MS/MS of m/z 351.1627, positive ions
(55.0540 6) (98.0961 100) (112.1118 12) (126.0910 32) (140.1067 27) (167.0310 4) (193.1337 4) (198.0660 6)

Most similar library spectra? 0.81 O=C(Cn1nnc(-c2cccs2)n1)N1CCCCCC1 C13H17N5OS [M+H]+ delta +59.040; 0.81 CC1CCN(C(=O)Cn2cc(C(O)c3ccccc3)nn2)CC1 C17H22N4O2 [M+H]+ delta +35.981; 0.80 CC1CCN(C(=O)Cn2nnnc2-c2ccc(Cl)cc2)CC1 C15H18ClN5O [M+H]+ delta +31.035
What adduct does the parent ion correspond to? [M+H]+
Neutral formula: C17H20F2N4O2
Identify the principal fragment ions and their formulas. 140.1067 C8H14NO+, 126.0910 C7H12NO+, 112.1118 C7H14N+, 98.0961 C6H12N+, 55.0540 C4H7+
Top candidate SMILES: CC1CCCCN1C(=O)Cn1cc(COc2cc(F)cc(F)c2)nn1
Instrument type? Orbitrap ID-X
Collision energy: NCE 30
